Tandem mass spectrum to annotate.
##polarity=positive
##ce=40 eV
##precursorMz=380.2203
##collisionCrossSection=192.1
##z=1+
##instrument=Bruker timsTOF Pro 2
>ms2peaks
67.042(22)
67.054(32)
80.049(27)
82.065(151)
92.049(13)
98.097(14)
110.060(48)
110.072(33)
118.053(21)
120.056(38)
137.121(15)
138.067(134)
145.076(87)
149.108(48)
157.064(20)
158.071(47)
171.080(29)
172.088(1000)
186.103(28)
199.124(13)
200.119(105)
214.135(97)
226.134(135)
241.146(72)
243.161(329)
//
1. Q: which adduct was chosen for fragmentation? [M+H]+
2. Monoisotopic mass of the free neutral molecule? 379.2121
3. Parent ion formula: C20H26N7O+
4. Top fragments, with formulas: 243.161 C14H19N4+, 226.134 C14H16N3+, 214.135 C13H16N3+, 200.119 C12H14N3+, 172.088 C10H10N3+, 145.076 C9H9N2+, 138.067 C6H8N3O+, 82.065 C5H8N+
5. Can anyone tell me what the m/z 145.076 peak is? C9H9N2+
6. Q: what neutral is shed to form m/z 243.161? C6H7N3O
7. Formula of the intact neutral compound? C20H25N7O
8. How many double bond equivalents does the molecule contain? 12
9. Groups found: amide; pyridine; pyrazole
10. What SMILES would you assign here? CC1(C)Cc2c(cnn2-c2ccccn2)CN(C(=O)CCCc2c[nH]nn2)C1
